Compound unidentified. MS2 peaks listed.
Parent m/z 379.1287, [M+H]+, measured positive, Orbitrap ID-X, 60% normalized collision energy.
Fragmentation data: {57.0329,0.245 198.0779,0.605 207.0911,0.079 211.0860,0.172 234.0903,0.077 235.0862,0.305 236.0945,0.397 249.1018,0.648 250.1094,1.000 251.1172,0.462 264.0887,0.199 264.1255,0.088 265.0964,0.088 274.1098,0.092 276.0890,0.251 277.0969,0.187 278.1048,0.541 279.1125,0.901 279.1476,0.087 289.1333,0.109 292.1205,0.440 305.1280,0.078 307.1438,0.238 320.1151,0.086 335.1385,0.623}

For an [M+H]+ ion, the uncharged species has mass 379.1287 - 1.0073 = 378.1214 Da.
5 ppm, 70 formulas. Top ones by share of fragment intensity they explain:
C21H18N2O5 -0.4 ppm, 100%
C14H23F4O5P -1.3 ppm, 100%
C10H23FN4O8S -1.7 ppm, 100%
C15H19N6O4P +2.3 ppm, 100%
Equal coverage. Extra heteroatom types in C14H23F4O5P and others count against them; C21H18N2O5 stands (-0.4 ppm, RDBE 14).
Interpreting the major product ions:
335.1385 C20H19N2O3+, loss of carbon dioxide (CO2)
279.1125 C17H15N2O2+, loss of C4H4O3
278.1048 C17H14N2O2+, loss of C4H5O3
251.1172 C16H15N2O+, loss of C5H4O4
249.1018 C16H13N2O+, loss of C5H6O4
Fragment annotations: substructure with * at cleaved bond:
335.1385 *Cc1c(C(*)(O)CC)cc2n(c1=O)Cc1cc3cc(OC)ccc3nc1-2
279.1125 *Cc1c(*)cc2n(c1=O)Cc1cc3cc(OC)ccc3nc1-2
278.1048 *Cc1c(*)cc2n(c1=O)Cc1cc3cc(OC)ccc3nc1-2
Metabolite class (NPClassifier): Alkaloids / Tryptophan alkaloids / Pyrroloquinoline alkaloids
Natural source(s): Nicotiana tabacum, Camptotheca acuminata
This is 10-Methoxycamptothecin (C21H18N2O5): CCC1(O)C(=O)OCc2c1cc1n(c2=O)Cc2cc3cc(OC)ccc3nc2-1
